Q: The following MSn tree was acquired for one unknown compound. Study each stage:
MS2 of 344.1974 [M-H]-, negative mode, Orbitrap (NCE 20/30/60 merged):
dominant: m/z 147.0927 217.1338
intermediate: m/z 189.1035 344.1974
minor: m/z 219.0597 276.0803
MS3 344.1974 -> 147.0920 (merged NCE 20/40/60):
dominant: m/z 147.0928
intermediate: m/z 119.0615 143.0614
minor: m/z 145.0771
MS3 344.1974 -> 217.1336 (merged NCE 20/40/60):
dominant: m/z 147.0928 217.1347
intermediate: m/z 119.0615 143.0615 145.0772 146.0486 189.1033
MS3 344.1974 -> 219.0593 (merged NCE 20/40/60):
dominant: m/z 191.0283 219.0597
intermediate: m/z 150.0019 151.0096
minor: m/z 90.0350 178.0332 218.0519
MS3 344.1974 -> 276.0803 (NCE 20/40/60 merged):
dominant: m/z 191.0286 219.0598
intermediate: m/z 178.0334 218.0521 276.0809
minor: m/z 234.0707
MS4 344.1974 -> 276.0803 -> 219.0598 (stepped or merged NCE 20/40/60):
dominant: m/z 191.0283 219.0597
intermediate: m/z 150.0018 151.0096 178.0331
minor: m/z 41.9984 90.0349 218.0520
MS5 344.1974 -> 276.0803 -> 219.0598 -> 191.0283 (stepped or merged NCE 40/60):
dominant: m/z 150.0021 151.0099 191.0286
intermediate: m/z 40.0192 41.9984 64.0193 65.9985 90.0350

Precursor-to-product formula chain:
C19H26N3O3- -(C10H15NO3)-> C9H11N2-
C19H26N3O3- -(C6H9NO2)-> C13H17N2O-
{"formula": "C19H27N3O3", "smiles": "CC(C)C(=O)N1CCCc2ccc(NC(=O)NCC3CCCO3)cc21"}
